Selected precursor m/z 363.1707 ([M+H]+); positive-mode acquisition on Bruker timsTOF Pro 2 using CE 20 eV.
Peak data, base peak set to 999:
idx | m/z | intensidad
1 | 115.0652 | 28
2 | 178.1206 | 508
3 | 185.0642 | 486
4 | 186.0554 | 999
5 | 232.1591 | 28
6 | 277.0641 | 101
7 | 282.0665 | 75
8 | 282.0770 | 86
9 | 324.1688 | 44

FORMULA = C22H22N2O3
SMILES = n1(CC(=O)N2CCCc3cc(OC)ccc3C2)ccc2ccccc2c1=O
